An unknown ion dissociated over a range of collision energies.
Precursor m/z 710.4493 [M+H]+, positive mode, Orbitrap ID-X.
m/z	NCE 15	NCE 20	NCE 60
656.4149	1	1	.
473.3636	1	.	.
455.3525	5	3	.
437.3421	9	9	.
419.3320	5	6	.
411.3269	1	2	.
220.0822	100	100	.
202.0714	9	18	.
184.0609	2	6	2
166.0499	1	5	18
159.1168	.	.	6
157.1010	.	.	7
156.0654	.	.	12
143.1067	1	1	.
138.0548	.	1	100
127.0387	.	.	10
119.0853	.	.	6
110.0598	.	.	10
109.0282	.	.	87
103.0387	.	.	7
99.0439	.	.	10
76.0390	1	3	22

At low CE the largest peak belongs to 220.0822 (C8H14NO6+); by high CE, 138.0548 (C7H8NO2+) is largest.
- Provide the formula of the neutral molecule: C38H63NO11
- Is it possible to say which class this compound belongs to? Lipids and lipid-like molecules > Prenol lipids > Triterpenoids
- Where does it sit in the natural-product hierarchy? Terpenoids; Triterpenoids; Lanostane, Tirucallane and Euphane triterpenoids
- Compound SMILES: CC(O)(CC(=O)NCC(=O)O)CC(=O)OC1C(O)CC2(C)C3=C(CCC2C1(C)C)C1(C)CCC(C(CO)CCC(O)C(C)(C)O)C1(C)C(O)C3
- Proposed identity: Fasciculic acid C
- Taxa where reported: Hypholoma fasciculare
